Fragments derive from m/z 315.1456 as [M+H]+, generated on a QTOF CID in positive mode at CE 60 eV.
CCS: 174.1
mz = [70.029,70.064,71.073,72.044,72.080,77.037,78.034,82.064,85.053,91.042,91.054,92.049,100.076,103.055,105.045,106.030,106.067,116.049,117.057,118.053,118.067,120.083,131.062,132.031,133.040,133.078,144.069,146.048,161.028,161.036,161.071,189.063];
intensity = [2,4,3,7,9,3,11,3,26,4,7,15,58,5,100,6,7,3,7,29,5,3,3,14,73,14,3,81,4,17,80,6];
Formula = C16H18N4O3
Fragments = 161.071 C9H9N2O+; 146.048 C8H6N2O+; 133.040 C7H5N2O+; 105.045 C6H5N2+; 100.076 C5H10NO+
Smiles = CCn1c(=O)[nH]c2ccc(C(=O)N3CC(=O)N(C)C4CC43)cc21
